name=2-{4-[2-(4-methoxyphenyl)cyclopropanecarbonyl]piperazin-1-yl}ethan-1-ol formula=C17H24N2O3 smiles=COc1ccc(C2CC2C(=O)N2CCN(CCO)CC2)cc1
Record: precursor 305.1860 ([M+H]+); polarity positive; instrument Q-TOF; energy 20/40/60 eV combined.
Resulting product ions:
large, above 30% of base peak:
131.1184 147.0812 160.0527 175.0763 305.1867
medium, 5-30%:
115.0546 131.0495 132.0573
Ion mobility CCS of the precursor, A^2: 183.4
